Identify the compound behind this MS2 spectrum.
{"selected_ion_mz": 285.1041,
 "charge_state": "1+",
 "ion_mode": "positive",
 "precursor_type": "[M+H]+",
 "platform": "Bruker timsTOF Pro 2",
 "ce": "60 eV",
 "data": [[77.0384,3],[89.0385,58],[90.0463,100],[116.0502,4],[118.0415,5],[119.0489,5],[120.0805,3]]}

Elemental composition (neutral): C16H13FN2O2. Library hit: 3-[(2-cyano-3-fluorophenoxy)methyl]-N-methylbenzamide. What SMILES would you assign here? CNC(=O)c1cccc(COc2cccc(F)c2C#N)c1.
